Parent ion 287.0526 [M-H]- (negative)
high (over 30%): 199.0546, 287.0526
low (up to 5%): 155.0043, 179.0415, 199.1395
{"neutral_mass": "288.0602", "formula": "C11H16N2O3S2", "fragments": "199.0546 C8H11N2O2S-, 155.0043 C6H5NO2S-", "smiles": "CSCC(=O)Nc1ccc(S(=O)(=O)N(C)C)cc1", "instrument": "Bruker timsTOF Pro 2", "collision_energy": "20 eV", "ccs": "166.8"}
